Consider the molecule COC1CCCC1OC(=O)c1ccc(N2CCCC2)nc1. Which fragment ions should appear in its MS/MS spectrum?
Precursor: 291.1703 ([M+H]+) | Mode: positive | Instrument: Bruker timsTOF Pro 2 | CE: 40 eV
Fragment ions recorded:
139.051; 3
147.092; 2
151.051; 37
191.082; 21
193.098; 100
